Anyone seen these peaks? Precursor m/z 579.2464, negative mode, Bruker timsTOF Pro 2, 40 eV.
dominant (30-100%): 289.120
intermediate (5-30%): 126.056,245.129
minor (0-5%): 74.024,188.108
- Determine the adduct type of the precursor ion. [2M-H]-
- Empirical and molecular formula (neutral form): C15H18N2O4
- Structure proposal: CN1C(=O)CCC(C(=O)NCC(=O)O)C1c1ccccc1
